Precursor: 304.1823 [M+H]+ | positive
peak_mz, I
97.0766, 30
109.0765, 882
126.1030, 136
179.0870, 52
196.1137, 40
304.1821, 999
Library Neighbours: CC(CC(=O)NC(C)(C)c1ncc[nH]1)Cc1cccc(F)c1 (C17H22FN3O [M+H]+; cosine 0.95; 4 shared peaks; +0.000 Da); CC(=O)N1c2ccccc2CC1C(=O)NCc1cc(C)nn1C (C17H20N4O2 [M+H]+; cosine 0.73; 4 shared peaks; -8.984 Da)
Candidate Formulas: C17H22FN3O (+1.1 ppm), C14H23F2N3O2 (-2.7 ppm), C15H27FNO2P (-4.4 ppm), C20H21N3 (+4.9 ppm), C12H22F5N3 (+5.4 ppm); 15 CHNOPSFCl formulas within 10 ppm
Formula: C17H22FN3O
Smiles: c1(CC(C)CC(=O)NCc2nc(C)c(C)[nH]2)cccc(F)c1
Name: N-[(4,5-dimethyl-1H-imidazol-2-yl)methyl]-4-(3-fluorophenyl)-3-methylbutanamide
Instrument: Bruker timsTOF Pro 2
Collision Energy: 20 eV
Ccs: 168.1
